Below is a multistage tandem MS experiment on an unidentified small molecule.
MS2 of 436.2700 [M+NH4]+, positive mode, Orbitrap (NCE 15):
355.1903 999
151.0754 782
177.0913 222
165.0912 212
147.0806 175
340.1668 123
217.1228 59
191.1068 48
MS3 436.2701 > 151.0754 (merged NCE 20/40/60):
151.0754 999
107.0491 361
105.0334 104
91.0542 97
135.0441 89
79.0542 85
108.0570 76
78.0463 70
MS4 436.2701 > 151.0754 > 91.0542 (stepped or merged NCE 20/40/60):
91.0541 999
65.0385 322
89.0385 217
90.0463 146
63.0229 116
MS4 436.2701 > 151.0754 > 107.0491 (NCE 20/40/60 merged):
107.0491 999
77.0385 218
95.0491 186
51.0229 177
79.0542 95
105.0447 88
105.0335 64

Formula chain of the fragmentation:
C24H38NO6+ -(C15H27NO4)-> C9H11O2+ -(C2H4O2)-> C7H7+
C24H38NO6+ -(C15H27NO4)-> C9H11O2+ -(C2H4O)-> C7H7O+
1. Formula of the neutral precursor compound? C24H34O6
2. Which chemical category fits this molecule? Dibenzylbutane lignans
3. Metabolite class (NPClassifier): Shikimates and Phenylpropanoids > Lignans > Dibenzylbutane lignans
4. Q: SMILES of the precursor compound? COCC(Cc1ccc(OC)c(OC)c1)C(COC)Cc1ccc(OC)c(OC)c1
5. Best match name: Phyllanthin
